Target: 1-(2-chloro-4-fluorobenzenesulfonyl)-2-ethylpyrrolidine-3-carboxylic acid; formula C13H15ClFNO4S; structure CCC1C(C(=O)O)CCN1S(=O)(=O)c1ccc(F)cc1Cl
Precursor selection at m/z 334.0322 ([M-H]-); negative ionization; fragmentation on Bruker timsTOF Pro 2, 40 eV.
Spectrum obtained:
192.9530 (100), 128.9911 (55), 207.9643 (49), 158.9920 (26), 166.9840 (16), 290.0428 (13), 254.0664 (12), 146.9784 (9)
Ion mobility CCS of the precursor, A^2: 168.3
